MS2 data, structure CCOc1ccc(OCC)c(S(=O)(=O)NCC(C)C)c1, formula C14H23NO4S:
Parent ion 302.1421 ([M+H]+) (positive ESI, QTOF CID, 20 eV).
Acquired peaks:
109.0652, 59
137.0603, 502
156.9959, 208
165.0916, 293
185.0272, 1000
187.0243, 63
229.0533, 177
302.1416, 76
Collision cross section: 169.0
